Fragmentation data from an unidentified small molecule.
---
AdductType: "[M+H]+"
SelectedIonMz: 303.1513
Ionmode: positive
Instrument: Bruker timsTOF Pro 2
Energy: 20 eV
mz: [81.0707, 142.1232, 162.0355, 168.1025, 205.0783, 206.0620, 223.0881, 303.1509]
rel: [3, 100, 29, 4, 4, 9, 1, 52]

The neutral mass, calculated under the [M+H]+ assumption, is 303.1513 - 1.0073 = 302.1440 Da.
Accurate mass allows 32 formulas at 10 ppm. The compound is C17H19FN2O2 (+3.2 ppm, 9 rings plus double bonds).
Key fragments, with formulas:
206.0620 C11H9FNO2+, loss of C6H11N
205.0783 C11H10FN2O+, loss of C6H10O
168.1025 C9H14NO2+, loss of C8H6FN
162.0355 C9H5FNO+, loss of C8H15NO
142.1232 C8H16NO+, loss of C9H4FNO
Fragments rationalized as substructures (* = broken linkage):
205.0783 *CCN(*)C(=O)c1cc2c(F)cccc2[nH]1
168.1025 *C(=O)N1CCOC2CCCCC21
162.0355 *C(=O)c1cc2c(F)cccc2[nH]1
142.1232 *N1CCOC2CCCCC21
We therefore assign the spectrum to O=C(c1cc2c(F)cccc2[nH]1)N1CCOC2CCCCC21, a compound of formula C17H19FN2O2.
